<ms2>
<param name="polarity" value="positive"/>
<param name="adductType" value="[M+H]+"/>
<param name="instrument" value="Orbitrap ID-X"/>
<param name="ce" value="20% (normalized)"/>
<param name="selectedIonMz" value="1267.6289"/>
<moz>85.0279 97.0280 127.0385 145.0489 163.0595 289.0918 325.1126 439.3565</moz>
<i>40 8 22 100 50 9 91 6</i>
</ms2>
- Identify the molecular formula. C60H98O28
- Which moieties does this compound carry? ester, alcohol, glycoside
- Best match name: Congmunoside X
- In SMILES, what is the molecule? CC1(C)CCC2(C(=O)OC3OC(CO)C(O)C(O)C3O)CCC3(C)C(=CCC4C5(C)CCC(OC6OC(CO)C(O)C(OC7OC(CO)C(O)C(OC8OC(CO)C(O)C(O)C8O)C7O)C6OC6OC(CO)C(O)C(O)C6O)C(C)(C)C5CCC43C)C2C1
